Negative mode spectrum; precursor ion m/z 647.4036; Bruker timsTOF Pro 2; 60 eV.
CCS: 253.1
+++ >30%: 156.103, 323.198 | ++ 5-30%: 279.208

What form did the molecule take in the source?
[2M-H]-
Molecular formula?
C17H28N2O4
Proposed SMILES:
C(=O)(O)CCC1CCCCN1C(=O)CN1CCCCCCC1=O
State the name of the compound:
3-{1-[2-(2-oxoazocan-1-yl)acetyl]piperidin-2-yl}propanoic acid
